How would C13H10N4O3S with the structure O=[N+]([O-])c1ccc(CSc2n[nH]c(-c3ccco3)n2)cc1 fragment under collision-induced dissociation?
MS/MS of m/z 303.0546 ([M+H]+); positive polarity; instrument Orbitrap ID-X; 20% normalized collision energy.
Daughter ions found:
303.055 100
257.061 46
256.054 8
167.015 32
136.039 30
106.041 12
